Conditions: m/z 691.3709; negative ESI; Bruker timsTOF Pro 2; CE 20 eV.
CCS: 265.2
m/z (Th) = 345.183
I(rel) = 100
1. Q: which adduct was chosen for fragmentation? [2M-H]-
2. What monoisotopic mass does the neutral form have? 346.1893
3. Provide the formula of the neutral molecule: C19H26N2O4
